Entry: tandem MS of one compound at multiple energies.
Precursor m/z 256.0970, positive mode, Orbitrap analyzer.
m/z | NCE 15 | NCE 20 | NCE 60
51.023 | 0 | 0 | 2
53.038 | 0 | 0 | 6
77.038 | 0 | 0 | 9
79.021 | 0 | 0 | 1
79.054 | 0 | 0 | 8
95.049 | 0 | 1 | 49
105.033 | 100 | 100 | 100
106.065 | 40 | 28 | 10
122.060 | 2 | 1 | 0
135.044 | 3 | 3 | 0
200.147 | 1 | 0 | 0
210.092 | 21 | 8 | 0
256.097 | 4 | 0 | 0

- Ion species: [M+H]+
- Determine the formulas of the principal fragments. 210.092 C14H12NO+; 106.065 C7H8N+; 105.033 C7H5O+
- Which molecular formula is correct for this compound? C15H13NO3
- Assigned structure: O=C(NC(C(=O)O)c1ccccc1)c1ccccc1
